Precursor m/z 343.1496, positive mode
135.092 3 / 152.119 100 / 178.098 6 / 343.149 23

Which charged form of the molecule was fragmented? [M+H]+. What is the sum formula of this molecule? C14H17F3N6O. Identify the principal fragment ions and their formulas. 178.098 C9H12N3O+; 152.119 C8H14N3+. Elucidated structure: c1cc(N(C)C)cc(CNC(=O)Nc2cn(C)nc2C(F)(F)F)n1. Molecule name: 1-{[4-(dimethylamino)pyridin-2-yl]methyl}-3-[1-methyl-3-(trifluoromethyl)-1H-pyrazol-4-yl]urea. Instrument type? Bruker timsTOF Pro 2. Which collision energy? 20 eV. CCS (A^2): 177.1.
